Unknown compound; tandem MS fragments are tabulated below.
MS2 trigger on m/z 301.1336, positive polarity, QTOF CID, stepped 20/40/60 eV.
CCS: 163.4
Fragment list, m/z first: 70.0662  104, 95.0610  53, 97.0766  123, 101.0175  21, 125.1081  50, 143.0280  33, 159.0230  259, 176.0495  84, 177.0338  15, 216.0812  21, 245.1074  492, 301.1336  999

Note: [M+H]+ assumed; M = 301.1336 - 1.0073 = 300.1263 Da.
The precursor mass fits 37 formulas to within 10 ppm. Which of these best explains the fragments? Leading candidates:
C20H16N2O +0.2 ppm, 96%
C12H17F5N2O +0.7 ppm, 96%
C10H14F2N8O +1.5 ppm, 96%
C12H20N4O3S +2.4 ppm, 100%
C10H22FN2O5P +4.3 ppm, 94%
m/z 143.0280: C5H7N2OS+ (C12H20N4O3S); unassigned (C20H16N2O).
Taking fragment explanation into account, C12H20N4O3S ranks highest (+2.4 ppm; RDBE 5).
Interpreting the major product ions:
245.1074 C9H17N4O2S+, loss of C3H4O
176.0495 C5H10N3O2S+, loss of C7H11NO
159.0230 C5H7N2O2S+, loss of C7H14N2O
143.0280 C5H7N2OS+, loss of C7H14N2O2
125.1081 C7H13N2+, loss of C5H8N2O3S
97.0766 C5H9N2+, loss of C7H12N2O3S
95.0610 C5H7N2+, loss of C7H14N2O3S
70.0662 C4H8N+, loss of C8H13N3O3S; pyrrolinium (proline/pyrrolidine immonium)
Formula C12H20N4O3S - structure CCC(=O)N1CCC(NS(=O)(=O)c2cn(C)c(C)n2)C1.
